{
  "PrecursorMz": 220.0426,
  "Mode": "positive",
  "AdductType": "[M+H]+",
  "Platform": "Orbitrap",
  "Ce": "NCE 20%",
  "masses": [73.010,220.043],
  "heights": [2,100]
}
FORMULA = C11H9NO2S
SMILES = Cc1cnc(-c2cccc(C(=O)O)c2)s1
